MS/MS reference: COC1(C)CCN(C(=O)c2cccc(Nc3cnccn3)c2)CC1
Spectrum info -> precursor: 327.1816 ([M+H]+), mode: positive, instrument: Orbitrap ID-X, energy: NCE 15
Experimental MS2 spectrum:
mz,INTENSITY
295.1554,100
327.1815,22
198.0661,19
227.0928,7
